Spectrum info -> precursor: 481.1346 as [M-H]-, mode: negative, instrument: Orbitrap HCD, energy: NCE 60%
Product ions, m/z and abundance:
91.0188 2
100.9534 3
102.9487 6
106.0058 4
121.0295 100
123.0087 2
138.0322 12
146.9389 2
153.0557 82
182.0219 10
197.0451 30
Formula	C22H26O12
Smiles	c1c(C(=O)OCc2ccc(OC3OC(CO)C(O)C(O)C3O)c(O)c2)cc(OC)c(O)c1OC
